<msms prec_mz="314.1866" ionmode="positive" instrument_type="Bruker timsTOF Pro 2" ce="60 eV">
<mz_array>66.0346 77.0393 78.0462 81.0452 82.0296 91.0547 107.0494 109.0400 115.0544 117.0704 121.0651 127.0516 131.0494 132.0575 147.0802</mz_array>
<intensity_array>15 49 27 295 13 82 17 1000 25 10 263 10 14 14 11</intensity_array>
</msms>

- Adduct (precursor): [M+H]+
- Which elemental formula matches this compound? C18H23N3O2
- Which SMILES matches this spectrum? COc1ccc(C2CCCCCN2C(=O)c2c[nH]c(C)n2)cc1
- Compound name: 2-(4-methoxyphenyl)-1-(2-methyl-1H-imidazole-4-carbonyl)azepane
